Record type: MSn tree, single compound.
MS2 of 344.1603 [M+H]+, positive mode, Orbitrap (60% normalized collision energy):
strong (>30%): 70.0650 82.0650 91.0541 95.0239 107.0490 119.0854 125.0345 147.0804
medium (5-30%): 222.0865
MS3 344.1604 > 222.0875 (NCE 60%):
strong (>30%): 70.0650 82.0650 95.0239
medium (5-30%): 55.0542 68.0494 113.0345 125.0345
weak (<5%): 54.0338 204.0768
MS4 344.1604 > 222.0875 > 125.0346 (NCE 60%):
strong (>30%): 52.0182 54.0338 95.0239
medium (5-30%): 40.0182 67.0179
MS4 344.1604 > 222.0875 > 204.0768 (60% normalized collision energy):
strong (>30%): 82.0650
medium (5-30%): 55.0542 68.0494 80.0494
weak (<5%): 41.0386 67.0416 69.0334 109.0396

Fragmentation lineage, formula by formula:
C18H22N3O4+ -(C8H10O)-> C10H12N3O3+ -(C5H7NO)-> C5H5N2O2+
C18H22N3O4+ -(C8H10O)-> C10H12N3O3+ -(H2O)-> C10H10N3O2+
Formula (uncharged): C18H21N3O4
What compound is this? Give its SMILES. CCOc1ccc(C2CCCN2C(=O)Cn2ccc(C(=O)O)n2)cc1
